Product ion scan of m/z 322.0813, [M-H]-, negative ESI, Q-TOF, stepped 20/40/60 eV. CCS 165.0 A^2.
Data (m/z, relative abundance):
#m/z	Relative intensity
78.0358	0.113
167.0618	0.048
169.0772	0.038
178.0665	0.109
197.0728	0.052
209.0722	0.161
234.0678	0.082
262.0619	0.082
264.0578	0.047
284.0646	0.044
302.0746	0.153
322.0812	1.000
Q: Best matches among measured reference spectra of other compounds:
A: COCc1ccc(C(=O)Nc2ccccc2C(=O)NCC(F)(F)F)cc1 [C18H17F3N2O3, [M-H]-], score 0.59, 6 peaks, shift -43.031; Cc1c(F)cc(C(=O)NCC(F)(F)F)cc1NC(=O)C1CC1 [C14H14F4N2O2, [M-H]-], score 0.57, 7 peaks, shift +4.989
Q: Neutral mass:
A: 323.0882
Q: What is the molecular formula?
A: C15H12F3N3O2
Q: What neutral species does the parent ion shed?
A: FH (hydrogen fluoride) to 302.0746
Q: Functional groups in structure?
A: amide, benzene ring, pyridine, trifluoromethyl
Q: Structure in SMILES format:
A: O=C(Nc1ccccc1C(=O)NCC(F)(F)F)c1ccncc1
